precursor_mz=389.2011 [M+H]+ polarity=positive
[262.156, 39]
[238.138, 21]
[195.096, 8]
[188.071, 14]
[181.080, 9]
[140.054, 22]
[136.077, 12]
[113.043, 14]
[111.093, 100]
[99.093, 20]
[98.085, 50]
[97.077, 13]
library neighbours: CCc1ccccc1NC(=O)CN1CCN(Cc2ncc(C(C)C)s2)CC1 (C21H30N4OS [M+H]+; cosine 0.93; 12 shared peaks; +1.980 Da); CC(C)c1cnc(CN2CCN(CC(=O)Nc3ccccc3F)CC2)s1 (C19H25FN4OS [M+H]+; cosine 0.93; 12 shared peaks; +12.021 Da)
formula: C20H28N4O2S
smiles: COc1ccccc1NC(=O)CN1CCN(Cc2ncc(C(C)C)s2)CC1
instrument: Bruker timsTOF Pro 2
collision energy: 40 eV
ccs: 201.1
